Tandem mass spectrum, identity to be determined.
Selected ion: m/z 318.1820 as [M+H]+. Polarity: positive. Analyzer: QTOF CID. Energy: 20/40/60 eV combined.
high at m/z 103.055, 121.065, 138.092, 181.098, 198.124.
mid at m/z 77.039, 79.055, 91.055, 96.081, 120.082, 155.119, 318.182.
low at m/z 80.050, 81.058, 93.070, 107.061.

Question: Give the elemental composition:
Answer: C17H23N3O3
Question: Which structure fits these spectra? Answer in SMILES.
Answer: Cc1noc(C)c1C(C)CNC(=O)NC(CO)c1ccccc1
Question: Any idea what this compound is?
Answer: 3-[2-(3,5-dimethyl-1,2-oxazol-4-yl)propyl]-1-[(1S)-2-hydroxy-1-phenylethyl]urea
